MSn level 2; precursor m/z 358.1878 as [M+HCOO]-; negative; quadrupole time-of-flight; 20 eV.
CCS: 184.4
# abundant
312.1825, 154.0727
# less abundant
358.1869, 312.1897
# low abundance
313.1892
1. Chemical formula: C17H23N5O
2. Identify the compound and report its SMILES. N(C(=O)NCc1ncnn1C)C1(Cc2ccccc2)CCCC1
